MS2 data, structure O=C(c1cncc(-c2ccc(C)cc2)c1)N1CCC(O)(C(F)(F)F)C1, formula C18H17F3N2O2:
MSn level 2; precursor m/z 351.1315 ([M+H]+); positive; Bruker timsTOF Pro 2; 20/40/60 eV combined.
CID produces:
127.055:33
128.062:151
141.070:21
143.086:77
154.065:68 (C11H8N+)
155.073:100 (C11H9N+)
167.075:21
168.081:73
169.088:50 (C12H11N+)
170.097:169
198.092:437
351.133:1000 (C18H18F3N2O2+)
CCS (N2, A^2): 185.9
